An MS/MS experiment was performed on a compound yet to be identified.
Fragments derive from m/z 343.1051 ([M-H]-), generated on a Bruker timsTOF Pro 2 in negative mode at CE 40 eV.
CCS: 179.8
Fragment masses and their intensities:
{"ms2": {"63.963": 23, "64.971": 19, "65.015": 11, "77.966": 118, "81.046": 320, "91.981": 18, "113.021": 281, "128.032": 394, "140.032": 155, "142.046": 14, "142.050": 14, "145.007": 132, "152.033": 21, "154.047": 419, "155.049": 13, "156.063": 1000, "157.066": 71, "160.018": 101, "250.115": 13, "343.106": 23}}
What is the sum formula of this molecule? C14H18F2N4O2S. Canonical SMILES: c1cc(N(CC)CCNS(=O)(=O)c2cnn(C)c2)cc(F)c1F.
